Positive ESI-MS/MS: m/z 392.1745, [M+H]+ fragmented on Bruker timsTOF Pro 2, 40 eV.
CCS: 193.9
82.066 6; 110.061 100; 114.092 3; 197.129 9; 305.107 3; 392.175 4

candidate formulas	C16H27F2N5S2 (-0.9 ppm), C20H26ClN3O3 (+2.4 ppm), C15H32ClF2N3S2 (-5.6 ppm), C16H22FN9S (-7.8 ppm); 100 CHNOPSFCl formulas within 10 ppm
formula	C20H26ClN3O3
fragments	197.129 C10H17N2O2+; 114.092 C6H12NO+; 110.061 C6H8NO+; 82.066 C5H8N+
smiles	Clc1cccc(C2(C(=O)NC3CC(=O)N(CCN4CCOCC4)C3)CC2)c1
